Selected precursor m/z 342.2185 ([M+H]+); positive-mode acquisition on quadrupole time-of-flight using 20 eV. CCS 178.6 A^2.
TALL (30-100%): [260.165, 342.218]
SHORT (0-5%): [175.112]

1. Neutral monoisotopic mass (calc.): 341.2103
2. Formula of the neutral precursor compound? C20H27N3O2
3. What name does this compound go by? 1-(3-methoxyphenyl)-N-[3-(2-methyl-1H-imidazol-1-yl)propyl]cyclopentane-1-carboxamide
4. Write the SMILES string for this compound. COc1cccc(C2(C(=O)NCCCn3ccnc3C)CCCC2)c1
